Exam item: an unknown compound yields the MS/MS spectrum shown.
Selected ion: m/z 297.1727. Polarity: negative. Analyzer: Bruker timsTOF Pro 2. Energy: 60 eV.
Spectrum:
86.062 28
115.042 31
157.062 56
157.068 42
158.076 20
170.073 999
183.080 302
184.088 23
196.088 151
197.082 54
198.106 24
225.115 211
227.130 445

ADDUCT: [M-H]-
FORMULA: C17H22N4O
SMILES: CCCC(=O)N1CCC(c2nc(-c3ccccc3)n[nH]2)CC1
